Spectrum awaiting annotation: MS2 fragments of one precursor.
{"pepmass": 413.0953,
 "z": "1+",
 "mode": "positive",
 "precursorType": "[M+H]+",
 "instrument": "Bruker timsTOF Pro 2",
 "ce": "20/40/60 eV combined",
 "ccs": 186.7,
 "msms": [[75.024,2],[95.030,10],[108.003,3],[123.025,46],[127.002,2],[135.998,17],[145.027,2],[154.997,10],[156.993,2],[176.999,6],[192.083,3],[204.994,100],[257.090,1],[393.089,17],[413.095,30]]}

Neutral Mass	412.0869
Fragments	393.089 C19H16F3N2O2S+
Neutral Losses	FH (hydrogen fluoride) to 393.089
Formula	C19H16F4N2O2S
Rdbe	11
Smiles	O=C(c1ccccc1F)N1CCN(C(=O)c2ccccc2SC(F)(F)F)CC1
